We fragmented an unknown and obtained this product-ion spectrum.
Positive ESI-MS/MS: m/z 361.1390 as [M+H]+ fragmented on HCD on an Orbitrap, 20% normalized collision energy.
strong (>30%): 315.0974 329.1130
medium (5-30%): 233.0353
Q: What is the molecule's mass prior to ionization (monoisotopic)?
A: 360.1321
Q: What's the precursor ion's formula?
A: C18H21N2O6+
Q: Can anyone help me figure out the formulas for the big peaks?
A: 329.1130 C17H17N2O5+, 315.0974 C16H15N2O5+
Q: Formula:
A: C18H20N2O6
Q: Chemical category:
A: Organoheterocyclic compounds > Pyridines and derivatives > Hydropyridines
Q: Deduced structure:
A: CCOC(=O)C1=C(C)NC(C)=C(C(=O)OC)C1c1cccc([N+](=O)[O-])c1
Q: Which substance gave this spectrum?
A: nitrendipine
